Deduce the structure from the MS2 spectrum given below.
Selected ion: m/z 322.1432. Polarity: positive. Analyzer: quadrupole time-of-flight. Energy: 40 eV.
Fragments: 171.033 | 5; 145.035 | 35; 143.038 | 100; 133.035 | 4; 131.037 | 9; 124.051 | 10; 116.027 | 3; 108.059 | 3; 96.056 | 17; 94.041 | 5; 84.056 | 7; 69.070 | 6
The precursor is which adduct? [M+H]+
Report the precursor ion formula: C15H21ClN5O+
Dominant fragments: 143.038 C6H8ClN2+; 124.051 C5H6N3O+; 96.056 C4H6N3+
State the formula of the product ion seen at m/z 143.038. C6H8ClN2+
What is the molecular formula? C15H20ClN5O
RDBE: 8
Detected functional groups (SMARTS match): amide; pyrazole; aryl chloride
Inferred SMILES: N(C(=O)Cn1nc(C)c(Cl)c1C)c1ccnn1C(C)C1CC1
